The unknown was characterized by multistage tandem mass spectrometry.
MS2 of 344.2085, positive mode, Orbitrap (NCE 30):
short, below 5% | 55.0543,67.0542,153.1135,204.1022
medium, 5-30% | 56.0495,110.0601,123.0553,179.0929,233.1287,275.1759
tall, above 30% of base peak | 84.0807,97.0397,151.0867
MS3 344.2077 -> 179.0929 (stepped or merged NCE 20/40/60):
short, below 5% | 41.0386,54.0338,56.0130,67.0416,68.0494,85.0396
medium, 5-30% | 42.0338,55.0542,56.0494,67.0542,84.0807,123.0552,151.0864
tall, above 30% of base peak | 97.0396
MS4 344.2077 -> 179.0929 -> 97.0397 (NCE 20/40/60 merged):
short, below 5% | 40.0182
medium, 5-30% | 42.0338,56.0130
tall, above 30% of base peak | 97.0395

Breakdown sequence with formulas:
C18H26N5O2+ -(C10H15NO)-> C8H11N4O+ -(C4H6N2)-> C4H5N2O+
adduct: [M+H]+
formula: C18H25N5O2
smiles: CCCCOc1ccc(NC(=O)N2CCC(n3ccnn3)CC2)cc1
